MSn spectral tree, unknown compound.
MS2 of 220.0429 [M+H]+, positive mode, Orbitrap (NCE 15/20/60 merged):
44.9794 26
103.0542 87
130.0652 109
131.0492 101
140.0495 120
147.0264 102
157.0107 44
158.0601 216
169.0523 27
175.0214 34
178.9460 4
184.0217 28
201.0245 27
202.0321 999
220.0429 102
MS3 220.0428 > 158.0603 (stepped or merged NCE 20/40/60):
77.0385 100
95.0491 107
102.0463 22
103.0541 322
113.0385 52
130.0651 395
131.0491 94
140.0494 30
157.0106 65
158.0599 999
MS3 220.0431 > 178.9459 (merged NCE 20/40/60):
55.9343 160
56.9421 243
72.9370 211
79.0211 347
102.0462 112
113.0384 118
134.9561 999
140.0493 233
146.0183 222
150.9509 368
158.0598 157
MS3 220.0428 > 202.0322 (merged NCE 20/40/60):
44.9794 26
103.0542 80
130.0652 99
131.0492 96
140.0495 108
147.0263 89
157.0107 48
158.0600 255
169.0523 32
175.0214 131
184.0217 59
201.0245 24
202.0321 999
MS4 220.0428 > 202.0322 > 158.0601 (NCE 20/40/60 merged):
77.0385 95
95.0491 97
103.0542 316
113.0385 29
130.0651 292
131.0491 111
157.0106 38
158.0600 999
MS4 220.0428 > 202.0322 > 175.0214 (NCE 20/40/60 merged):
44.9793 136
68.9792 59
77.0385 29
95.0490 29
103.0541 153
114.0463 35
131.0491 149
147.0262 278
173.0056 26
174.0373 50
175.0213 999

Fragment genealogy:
C11H10NO2S+ -(CH2OS)-> C10H8NO+
C11H10NO2S+ -(H2O)-> C11H8NOS+ -(CS)-> C10H8NO+
C11H10NO2S+ -(H2O)-> C11H8NOS+ -(CHN)-> C10H7OS+
FORMULA: C11H9NO2S
NAME: 5-benzyl-1,3-thiazole-4-carboxylic acid
SMILES: C(c1ccccc1)c1scnc1C(=O)O
